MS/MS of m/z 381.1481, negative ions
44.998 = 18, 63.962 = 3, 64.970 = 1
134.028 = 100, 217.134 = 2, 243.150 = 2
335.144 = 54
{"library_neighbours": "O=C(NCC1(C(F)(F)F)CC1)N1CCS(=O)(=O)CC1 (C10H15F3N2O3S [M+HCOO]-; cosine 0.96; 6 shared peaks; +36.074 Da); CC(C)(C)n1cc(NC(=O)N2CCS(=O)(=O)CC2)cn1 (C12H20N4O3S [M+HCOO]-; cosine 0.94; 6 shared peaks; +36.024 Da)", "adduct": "[M+HCOO]-", "candidate_formulas": "C14H22F2N2O5 (+0.7 ppm), C15H26FO5P (-0.9 ppm), C17H24N2O3S (-2.6 ppm), C17H21F5O (-4.0 ppm), C17H21FN2O4 (+4.1 ppm); 26 CHNOPSFCl formulas within 5 ppm", "formula": "C17H24N2O3S", "fragments": "335.144 C17H23N2O3S-; 134.028 C4H8NO2S-", "smiles": "O=C(NC(c1ccccc1)C1CCCC1)N1CCS(=O)(=O)CC1", "instrument": "Orbitrap ID-X", "collision_energy": "20% (normalized)"}
